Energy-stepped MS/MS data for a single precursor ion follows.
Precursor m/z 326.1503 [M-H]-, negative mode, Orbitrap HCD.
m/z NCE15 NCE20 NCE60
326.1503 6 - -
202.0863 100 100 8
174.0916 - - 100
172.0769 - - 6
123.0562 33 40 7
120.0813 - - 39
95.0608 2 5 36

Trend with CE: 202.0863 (C12H12NO2-) dominant early, 174.0916 (C11H12NO-) dominant late.
Molecular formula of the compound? C18H21N3O3
Assigned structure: CC(=NNC(=O)CCC(=O)Nc1ccc(C)c(C)c1)c1ccco1
